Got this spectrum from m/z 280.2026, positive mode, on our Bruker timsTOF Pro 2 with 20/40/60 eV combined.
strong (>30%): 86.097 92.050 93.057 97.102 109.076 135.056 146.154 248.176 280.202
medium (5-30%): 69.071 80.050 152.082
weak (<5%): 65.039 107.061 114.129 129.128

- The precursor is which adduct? [M+H]+
- Anyone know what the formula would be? C15H25N3O2
- Which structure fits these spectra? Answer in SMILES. COCCC(NC(=O)NCc1cccnc1)C(C)(C)C
